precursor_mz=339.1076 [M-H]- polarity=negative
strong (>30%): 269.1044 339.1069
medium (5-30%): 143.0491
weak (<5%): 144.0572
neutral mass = 340.1147
formula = C15H15F3N4O2
smiles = c1(-c2ncn[nH]2)cccc(C(=O)N2CCCC(O)(C(F)(F)F)C2)c1
instrument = Bruker timsTOF Pro 2
collision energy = stepped 20/40/60 eV
ccs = 177.6
